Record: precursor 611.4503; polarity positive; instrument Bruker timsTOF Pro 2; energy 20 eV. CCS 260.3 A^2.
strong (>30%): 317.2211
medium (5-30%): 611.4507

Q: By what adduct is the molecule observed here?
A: [2M+Na]+
Q: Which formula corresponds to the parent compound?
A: C17H30N2O2
